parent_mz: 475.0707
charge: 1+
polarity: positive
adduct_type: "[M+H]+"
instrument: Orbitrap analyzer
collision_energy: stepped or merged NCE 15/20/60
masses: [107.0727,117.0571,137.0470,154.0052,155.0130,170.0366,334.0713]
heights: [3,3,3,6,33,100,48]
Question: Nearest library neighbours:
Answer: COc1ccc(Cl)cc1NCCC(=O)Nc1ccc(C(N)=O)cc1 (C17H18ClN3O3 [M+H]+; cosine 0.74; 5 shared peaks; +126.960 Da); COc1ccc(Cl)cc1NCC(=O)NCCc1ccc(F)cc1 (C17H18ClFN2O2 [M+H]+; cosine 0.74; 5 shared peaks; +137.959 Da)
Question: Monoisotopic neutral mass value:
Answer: 474.0652
Question: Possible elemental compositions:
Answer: C13H27ClO12S2 (+0.4 ppm), C18H21Cl2FN6S2 (+0.9 ppm), C22H19ClN2O6S (-3.8 ppm), C24H7F5N6 (-3.8 ppm); 245 CHNOPSFCl formulas within 5 ppm
Question: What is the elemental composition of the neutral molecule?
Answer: C22H19ClN2O6S
Question: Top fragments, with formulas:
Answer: 170.0366 C8H9ClNO+; 154.0052 C7H5ClNO+
Question: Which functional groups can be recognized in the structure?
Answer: amide, methoxy, aniline nitrogen, sulfonamide, benzene ring, aryl chloride
Question: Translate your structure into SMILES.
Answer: COc1ccc(Cl)cc1N(CC(=O)Nc1ccc2c(c1)OCO2)S(=O)(=O)c1ccccc1
